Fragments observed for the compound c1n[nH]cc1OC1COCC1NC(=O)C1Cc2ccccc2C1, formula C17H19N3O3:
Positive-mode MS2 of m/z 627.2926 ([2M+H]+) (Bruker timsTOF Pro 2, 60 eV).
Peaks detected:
(85.041 | 11)
(97.041 | 3)
(117.070 | 100)
(135.057 | 9)
(143.085 | 7)
(153.065 | 8)
(170.093 | 43)
(314.150 | 31)
